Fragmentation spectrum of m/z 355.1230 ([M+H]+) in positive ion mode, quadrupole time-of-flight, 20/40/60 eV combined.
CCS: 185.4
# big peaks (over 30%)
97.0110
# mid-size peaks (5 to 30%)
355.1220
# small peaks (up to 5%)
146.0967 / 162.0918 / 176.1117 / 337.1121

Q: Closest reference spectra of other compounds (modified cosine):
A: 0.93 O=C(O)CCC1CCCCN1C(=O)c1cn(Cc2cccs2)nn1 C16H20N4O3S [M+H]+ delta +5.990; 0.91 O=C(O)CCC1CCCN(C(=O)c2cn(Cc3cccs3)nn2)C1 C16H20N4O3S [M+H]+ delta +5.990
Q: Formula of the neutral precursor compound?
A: C18H18N4O2S
Q: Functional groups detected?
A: amide; alcohol; benzene ring; thiophene
Q: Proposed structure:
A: O=C(c1cn(Cc2cccs2)nn1)N1CCc2ccccc2C1CO
